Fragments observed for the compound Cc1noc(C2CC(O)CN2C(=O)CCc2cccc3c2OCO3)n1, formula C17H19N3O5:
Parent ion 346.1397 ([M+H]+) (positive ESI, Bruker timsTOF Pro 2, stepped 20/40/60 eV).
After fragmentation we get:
m/z, Rel. Int., Ion
68.0510, 3, C4H6N+
77.0386, 3, C6H5+
77.0482, 2, 
79.0554, 6, C6H7+
86.0612, 100, C4H8NO+
91.0556, 10, C7H7+
93.0359, 2, 
105.0338, 7, C7H5O+
119.0503, 3, C8H7O+
120.0527, 3, 
131.0501, 2, C9H7O+
135.0453, 79, C8H7O2+
149.0606, 21, C9H9O2+
170.0920, 69, C7H12N3O2+
177.0541, 6, C10H9O3+
182.0937, 3, C8H12N3O2+
346.1384, 27, C17H20N3O5+
